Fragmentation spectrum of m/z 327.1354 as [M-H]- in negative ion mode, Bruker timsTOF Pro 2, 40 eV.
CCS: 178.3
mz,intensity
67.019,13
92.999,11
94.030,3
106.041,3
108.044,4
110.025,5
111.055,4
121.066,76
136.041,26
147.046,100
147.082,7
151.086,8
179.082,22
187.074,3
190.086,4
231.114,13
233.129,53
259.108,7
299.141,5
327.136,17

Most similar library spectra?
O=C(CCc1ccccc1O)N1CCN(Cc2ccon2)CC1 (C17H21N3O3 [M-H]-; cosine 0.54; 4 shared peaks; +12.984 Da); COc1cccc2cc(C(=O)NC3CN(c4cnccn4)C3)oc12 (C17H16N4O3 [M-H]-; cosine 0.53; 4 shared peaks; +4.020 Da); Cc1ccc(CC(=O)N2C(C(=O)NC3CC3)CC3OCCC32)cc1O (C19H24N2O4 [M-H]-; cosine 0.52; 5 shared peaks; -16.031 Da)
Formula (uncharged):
C18H20N2O4
Peak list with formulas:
233.129 C13H17N2O2-; 179.082 C9H11N2O2-; 147.046 C9H7O2-; 136.041 C7H6NO2-; 121.066 C8H9O-
Anyone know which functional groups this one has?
amide, phenol, benzene ring, piperazine, furan
Top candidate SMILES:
Cc1ccc(CC(=O)N2CCN(C(=O)c3ccco3)CC2)cc1O
Best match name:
1-[4-(furan-2-carbonyl)piperazin-1-yl]-2-(3-hydroxy-4-methylphenyl)ethan-1-one
